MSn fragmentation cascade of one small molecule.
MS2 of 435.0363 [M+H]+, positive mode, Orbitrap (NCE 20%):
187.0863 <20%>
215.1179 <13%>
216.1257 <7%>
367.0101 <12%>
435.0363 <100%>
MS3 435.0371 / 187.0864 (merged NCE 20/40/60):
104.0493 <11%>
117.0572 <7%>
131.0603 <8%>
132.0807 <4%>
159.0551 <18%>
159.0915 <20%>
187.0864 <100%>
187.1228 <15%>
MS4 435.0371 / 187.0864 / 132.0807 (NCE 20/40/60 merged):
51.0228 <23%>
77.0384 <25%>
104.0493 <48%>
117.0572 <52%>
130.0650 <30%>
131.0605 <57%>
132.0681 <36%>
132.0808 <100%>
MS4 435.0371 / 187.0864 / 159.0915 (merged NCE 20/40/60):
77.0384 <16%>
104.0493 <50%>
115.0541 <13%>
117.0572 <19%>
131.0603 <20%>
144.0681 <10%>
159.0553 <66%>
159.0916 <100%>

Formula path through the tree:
C19H20BrN2O3S+, minus C8H9BrO2S gives C11H11N2O+, minus C2HNO gives C9H10N+
C19H20BrN2O3S+, minus C8H9BrO2S gives C11H11N2O+, minus CO gives C10H11N2+
FORMULA: C19H19BrN2O3S
SMILES: O=C(C1CC1)N1CCCc2ccc(NS(=O)(=O)c3ccc(Br)cc3)cc21
